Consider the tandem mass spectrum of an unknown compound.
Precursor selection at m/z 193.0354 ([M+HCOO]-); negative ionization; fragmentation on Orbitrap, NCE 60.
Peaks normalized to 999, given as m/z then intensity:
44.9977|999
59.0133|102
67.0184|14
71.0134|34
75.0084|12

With [M+HCOO]- as the ion type, we get M = 193.0354 - 44.9982 = 148.0372.
A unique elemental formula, C5H8O5, is obtained at 5 ppm (+0.2 ppm; RDBE 2).
Fragments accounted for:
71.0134 C3H3O2-, loss of C3H6O5
59.0133 C2H3O2-, loss of C4H6O5; acetate or sugar cross-ring ion
44.9977 CHO2-, loss of C5H8O5
Conclusion: D-Ribono-1,4-lactone, C5H8O5, OC1C(=O)OC(CO)C1O.
Structural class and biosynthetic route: Carbohydrates / Saccharides / Monosaccharides
